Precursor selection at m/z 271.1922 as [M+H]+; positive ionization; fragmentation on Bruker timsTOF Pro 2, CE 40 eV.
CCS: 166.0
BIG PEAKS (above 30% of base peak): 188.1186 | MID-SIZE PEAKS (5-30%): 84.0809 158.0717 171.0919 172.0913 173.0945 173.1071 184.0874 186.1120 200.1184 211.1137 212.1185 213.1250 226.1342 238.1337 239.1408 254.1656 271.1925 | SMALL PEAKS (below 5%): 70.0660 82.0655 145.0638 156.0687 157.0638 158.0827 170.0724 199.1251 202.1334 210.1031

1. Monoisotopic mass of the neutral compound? 270.1844
2. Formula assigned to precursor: C16H23N4+
3. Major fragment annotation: 254.1656 C16H20N3+; 200.1184 C12H14N3+; 188.1186 C11H14N3+; 173.0945 C10H11N3+; 84.0809 C5H10N+
4. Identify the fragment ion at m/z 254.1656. C16H20N3+
5. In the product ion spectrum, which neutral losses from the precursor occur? H3N (ammonia) to 254.1656
6. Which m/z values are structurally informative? 84.0809 = tetrahydropyridinium (piperidine type)
7. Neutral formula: C16H22N4
8. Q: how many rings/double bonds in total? 8
9. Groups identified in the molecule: primary amine, aniline nitrogen, benzene ring, piperidine, pyrimidine
10. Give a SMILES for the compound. CC(C)c1ccc2ncnc(N3CCCC(N)C3)c2c1
11. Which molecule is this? 1-[6-(propan-2-yl)quinazolin-4-yl]piperidin-3-amine
